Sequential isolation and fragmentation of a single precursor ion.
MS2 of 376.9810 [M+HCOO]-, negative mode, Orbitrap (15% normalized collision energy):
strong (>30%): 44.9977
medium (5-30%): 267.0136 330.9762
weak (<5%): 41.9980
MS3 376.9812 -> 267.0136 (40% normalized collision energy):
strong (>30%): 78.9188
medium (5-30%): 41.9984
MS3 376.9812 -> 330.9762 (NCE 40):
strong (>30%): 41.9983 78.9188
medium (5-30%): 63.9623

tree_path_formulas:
C12H14BrN2O5S- -(CH2O4S)-> C11H12BrN2O-
C12H14BrN2O5S- -(CH2O2)-> C11H12BrN2O3S-
Formula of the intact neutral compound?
C11H13BrN2O3S
Canonical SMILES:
S1(=O)(=O)CCC(c2ccc(Br)cc2)N1CC(N)=O
